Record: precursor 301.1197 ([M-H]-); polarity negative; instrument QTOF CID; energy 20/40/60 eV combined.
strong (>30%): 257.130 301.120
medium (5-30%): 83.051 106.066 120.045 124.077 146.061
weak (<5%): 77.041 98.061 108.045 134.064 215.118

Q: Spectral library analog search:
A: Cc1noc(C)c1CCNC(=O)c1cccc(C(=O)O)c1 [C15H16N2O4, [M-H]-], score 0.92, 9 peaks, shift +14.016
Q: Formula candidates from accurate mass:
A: C16H18N2O4 (+1.1 ppm), C14H20F2N2OS (+1.8 ppm), C13H19FN2O5 (-2.7 ppm), C17H14N6 (-3.4 ppm); 41 CHNOPSFCl formulas within 10 ppm
Q: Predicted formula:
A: C16H18N2O4
Q: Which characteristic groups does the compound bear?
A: carboxylic acid; amide; benzene ring
Q: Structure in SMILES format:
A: Cc1noc(C)c1CCCNC(=O)c1cccc(C(=O)O)c1
Q: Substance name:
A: 3-{[3-(3,5-dimethyl-1,2-oxazol-4-yl)propyl]carbamoyl}benzoic acid
